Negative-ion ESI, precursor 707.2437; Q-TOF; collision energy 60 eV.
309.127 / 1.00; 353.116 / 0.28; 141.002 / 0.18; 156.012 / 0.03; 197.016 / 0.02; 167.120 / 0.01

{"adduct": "[2M-H]-", "formula": "C16H22N2O5S", "smiles": "O=S(=O)(NCC(=O)N1CCCCC(C)C1)c1ccc(C(=O)O)cc1"}
